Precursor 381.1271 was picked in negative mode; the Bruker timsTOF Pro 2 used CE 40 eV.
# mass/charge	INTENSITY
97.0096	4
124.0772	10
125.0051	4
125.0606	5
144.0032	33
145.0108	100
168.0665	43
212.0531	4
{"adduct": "[M-H]-", "formula": "C18H20F2N2O5", "smiles": "N1(C(=O)NC2CCC(C(=O)O)CC2)CC2Oc3c(F)ccc(F)c3OC2C1"}
